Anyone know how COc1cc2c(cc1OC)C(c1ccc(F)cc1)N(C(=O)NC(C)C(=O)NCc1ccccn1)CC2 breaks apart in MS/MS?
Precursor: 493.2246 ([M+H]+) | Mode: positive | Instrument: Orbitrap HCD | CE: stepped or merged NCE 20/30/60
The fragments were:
385.1561:55 314.1189:100 271.1126:34 240.0940:35 206.0926:19 110.0596:11 109.0759:29 109.0444:36
